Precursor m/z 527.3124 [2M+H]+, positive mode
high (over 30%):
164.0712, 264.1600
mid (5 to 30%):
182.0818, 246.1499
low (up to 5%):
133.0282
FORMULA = C15H21NO3
FRAGMENTS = 264.1600 C15H22NO3+, 246.1499 C15H20NO2+, 164.0712 C9H10NO2+
NAME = N-cyclohexyl-4-hydroxy-3-(hydroxymethyl)-N-methylbenzamide
SMILES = CN(C(=O)c1ccc(O)c(CO)c1)C1CCCCC1
INSTRUMENT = Bruker timsTOF Pro 2
COLLISION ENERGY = 20/40/60 eV combined
CCS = 230.9
